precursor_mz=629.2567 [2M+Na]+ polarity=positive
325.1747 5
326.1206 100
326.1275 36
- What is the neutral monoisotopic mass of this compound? 303.1331
- Elemental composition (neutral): C14H17N5O3
- Formula, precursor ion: C28H34N10NaO6+
- RDBE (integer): 9
- Which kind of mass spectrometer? Bruker timsTOF Pro 2
- Collision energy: 40 eV
- Collision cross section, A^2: 253.1
